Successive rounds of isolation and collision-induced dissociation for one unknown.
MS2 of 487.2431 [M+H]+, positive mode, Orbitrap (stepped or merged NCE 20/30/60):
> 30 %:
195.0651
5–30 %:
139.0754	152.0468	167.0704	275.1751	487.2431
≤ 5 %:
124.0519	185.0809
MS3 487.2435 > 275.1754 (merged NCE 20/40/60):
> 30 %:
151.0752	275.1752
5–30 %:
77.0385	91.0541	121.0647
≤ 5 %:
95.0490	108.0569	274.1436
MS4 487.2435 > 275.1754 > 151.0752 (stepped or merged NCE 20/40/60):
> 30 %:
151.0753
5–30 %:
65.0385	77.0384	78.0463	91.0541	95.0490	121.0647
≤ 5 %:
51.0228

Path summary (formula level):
C26H35N2O7+ -(C10H12O5)-> C16H23N2O2+ -(C7H12N2)-> C9H11O2+
Formula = C26H34N2O7
Name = N-[(3,5-DIMETHOXYPHENYL)METHYL]-4-METHYL-1-(3,4,5-TRIMETHOXYBENZOYL)PIPERIDINE-4-CARBOXAMIDE
Smiles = O(C)c1cc(C(=O)N2CCC(C)(C(=O)NCc3cc(OC)cc(OC)c3)CC2)cc(OC)c1OC
